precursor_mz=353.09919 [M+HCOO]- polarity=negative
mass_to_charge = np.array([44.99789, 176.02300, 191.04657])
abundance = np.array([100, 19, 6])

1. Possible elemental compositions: C14H16N2O6 (+0.5 ppm), C12H16ClF3N4 (-1.9 ppm), C10H20F4N2S2 (+1.9 ppm), C15H17FN2O2S (+4.9 ppm); 29 CHNOPSFCl formulas within 5 ppm
2. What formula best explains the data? C14H16N2O6
3. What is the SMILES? COc1c2n(cc(C(=O)O)c1=O)CC1OCCC(C)N1C2=O
4. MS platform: Orbitrap ID-X
5. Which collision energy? NCE 60
